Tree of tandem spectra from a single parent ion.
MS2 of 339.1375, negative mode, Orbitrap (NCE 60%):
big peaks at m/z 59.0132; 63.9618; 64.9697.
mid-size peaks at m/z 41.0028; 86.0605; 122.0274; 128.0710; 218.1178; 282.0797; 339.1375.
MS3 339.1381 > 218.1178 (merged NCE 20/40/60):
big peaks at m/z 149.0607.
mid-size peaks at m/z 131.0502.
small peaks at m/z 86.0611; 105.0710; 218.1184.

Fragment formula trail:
C16H23N2O4S- -(C3H7NO2S)-> C13H16NO2-
ADDUCT	[M-H]-
FORMULA	C16H24N2O4S
SMILES	CCCNS(=O)(=O)c1ccc(CCC(=O)N2CCOCC2)cc1
NAME	4-(3-Morpholin-4-yl-3-oxo-propyl)-N-propyl-benzenesulfonamide
